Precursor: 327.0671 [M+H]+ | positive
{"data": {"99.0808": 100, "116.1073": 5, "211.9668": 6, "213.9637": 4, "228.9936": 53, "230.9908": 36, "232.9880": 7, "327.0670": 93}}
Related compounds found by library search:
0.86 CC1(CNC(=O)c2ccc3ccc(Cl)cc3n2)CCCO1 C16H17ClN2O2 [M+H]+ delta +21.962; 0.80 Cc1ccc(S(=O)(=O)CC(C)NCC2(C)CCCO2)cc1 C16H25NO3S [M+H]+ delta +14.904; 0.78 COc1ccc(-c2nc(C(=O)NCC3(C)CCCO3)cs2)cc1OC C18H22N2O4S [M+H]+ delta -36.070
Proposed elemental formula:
C15H16Cl2N2O2
What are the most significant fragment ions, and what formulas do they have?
228.9936 C9H7Cl2N2O+, 211.9668 C9H4Cl2NO+, 99.0808 C6H11O+
What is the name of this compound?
3,5-dichloro-N-(3-methyloxan-3-yl)-1H-indole-2-carboxamide
SMILES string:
CC1(NC(=O)c2[nH]c3ccc(Cl)cc3c2Cl)CCCOC1
MS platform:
Bruker timsTOF Pro 2
Which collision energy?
20 eV
CCS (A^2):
171.9
